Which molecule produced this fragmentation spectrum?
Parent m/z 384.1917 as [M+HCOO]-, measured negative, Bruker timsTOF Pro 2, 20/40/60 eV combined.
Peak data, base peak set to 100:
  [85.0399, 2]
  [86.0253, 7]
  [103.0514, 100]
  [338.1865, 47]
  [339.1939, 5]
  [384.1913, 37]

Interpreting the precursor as [M+HCOO]- gives M = 384.1917 - 44.9982, i.e. 339.1935 Da.
27 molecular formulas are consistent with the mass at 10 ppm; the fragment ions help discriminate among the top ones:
C15H26ClN7 -1.0 ppm, 100%
C20H25N3O2 -3.5 ppm, 100%
C13H25N9S -5.5 ppm, 100%
C14H31Cl2N5 -6.4 ppm, 100%
Equal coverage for C20H25N3O2 and C15H26ClN7 in the MS/MS; the formula we report is C20H25N3O2 (-3.5 ppm, RDBE 10).
Fragment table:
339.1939 C20H25N3O2-, loss of CHO2
338.1865 C20H24N3O2-, loss of formic acid from the adduct (CH2O2)
103.0514 C3H7N2O2-, loss of C18H19NO2
86.0253 C3H4NO2-, loss of C18H22N2O2
Candidate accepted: O=C(NCCO)NC1CN(Cc2ccccc2)CC1c1ccccc1, C20H25N3O2.
